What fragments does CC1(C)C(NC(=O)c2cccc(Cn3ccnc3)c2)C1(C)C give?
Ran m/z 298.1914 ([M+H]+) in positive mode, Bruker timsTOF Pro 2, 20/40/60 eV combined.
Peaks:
89.0391:5[C7H5+] 90.0469:7[C7H6+] 91.0550:24[C7H7+] 106.0661:5[C7H8N+] 115.0551:11 118.0423:6 119.0503:10[C8H7O+] 129.0701:6 131.0866:18 134.0610:10[C8H8NO+] 145.0660:5 146.0614:9[C9H8NO+] 159.0815:25[C11H11O+] 185.0722:35[C11H9N2O+] 214.0983:34[C12H12N3O+] 230.1547:12[C15H20NO+] 298.1918:100[C18H24N3O+]
